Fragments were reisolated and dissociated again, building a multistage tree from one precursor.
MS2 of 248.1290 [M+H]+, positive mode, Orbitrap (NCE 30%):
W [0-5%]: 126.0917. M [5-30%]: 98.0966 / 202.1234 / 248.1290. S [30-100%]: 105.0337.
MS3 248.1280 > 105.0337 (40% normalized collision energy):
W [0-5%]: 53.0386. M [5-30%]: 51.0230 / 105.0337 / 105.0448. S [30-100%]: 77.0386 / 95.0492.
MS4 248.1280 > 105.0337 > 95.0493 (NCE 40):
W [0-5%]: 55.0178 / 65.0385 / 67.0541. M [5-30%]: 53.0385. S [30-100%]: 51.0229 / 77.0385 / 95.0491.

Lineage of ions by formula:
C14H18NO3+ -(C7H13NO2)-> C7H5O+
Best-fit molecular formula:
C14H17NO3
SMILES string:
O=C(c1ccccc1)N1CCC(C)(C(=O)O)CC1
